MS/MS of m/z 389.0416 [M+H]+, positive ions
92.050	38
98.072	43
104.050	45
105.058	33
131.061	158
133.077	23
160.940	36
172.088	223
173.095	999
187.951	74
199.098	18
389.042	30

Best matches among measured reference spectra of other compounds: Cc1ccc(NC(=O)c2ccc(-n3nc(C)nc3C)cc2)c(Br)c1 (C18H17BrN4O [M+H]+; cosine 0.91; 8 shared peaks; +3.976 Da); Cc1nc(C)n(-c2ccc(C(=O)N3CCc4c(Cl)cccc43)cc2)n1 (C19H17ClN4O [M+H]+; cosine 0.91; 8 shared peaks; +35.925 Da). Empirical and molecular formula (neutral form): C17H14BrFN4O. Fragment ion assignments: 187.951 C6H4BrFN+; 98.072 C4H8N3+. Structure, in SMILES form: Cc1nc(C)n(-c2ccc(C(=O)Nc3ccc(Br)cc3F)cc2)n1. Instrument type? Bruker timsTOF Pro 2. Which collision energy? 60 eV. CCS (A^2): 194.8.
